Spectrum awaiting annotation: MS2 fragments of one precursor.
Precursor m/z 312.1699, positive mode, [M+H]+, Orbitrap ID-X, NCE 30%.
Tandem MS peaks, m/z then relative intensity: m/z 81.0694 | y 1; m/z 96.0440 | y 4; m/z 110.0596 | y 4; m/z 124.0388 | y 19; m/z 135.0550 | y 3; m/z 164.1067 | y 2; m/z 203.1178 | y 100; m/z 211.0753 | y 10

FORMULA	C18H21N3O2
SMILES	Cc1cc(OCC2CCN(C(=O)c3ccccn3)CC2)ccn1
